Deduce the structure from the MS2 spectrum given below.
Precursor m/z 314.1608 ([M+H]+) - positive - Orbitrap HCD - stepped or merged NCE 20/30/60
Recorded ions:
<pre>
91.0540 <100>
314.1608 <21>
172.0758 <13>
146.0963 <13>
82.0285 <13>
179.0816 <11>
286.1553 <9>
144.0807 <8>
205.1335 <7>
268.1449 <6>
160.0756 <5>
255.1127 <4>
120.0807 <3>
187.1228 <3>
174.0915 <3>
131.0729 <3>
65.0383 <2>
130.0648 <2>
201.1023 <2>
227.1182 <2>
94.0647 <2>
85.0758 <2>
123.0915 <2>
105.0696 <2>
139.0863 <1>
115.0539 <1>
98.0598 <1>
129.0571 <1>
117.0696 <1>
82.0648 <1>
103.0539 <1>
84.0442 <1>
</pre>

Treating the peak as [M+H]+ leaves a neutral of 314.1608 - 1.0073 = 313.1535 Da.
Exam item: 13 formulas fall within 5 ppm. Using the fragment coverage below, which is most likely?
C16H19N5O2 -1.1 ppm, 97%
C11H20ClN9 +1.6 ppm, 75%
C15H23NO6 +3.1 ppm, 63%
C13H20FN5O3 -4.8 ppm, 93%
Assigned: C16H19N5O2; ppm error -1.1; rings + double bonds 10.
Main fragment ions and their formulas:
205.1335 C12H17N2O+, loss of C4H3N3O
172.0758 C11H10NO+, loss of C5H10N4O
160.0756 C10H10NO+, loss of C6H10N4O
146.0963 C10H12N+, loss of C6H8N4O2
144.0807 C10H10N+, loss of C6H10N4O2
91.0540 C7H7+, loss of C9H13N5O2; benzyl/tropylium
82.0285 C4H4NO+, loss of C12H16N4O
Possible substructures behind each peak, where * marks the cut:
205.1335 *NCC1CC(=O)N(Cc2ccccc2)C1
172.0758 *C1CC(=O)N(Cc2ccccc2)C1
160.0756 *CC(=O)N(C*)Cc1ccccc1
91.0540 *Cc1ccccc1
Pretty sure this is Cn1cc(C(=O)NCC2CC(=O)N(Cc3ccccc3)C2)nn1 - formula checks out as C16H19N5O2.
